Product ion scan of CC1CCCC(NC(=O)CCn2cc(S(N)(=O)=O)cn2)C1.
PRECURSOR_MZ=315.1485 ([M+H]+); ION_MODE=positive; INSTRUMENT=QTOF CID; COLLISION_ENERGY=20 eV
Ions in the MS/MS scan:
(72.044,6)[C3H6NO+] (95.086,4)[C7H11+] (97.102,4)[C7H13+] (123.056,3)[C6H7N2O+] (168.139,100)[C10H18NO+] (187.018,12)[C6H7N2O3S+] (202.028,63)[C6H8N3O3S+] (204.023,3) (219.055,10)[C6H11N4O3S+] (315.148,46)[C13H23N4O3S+]
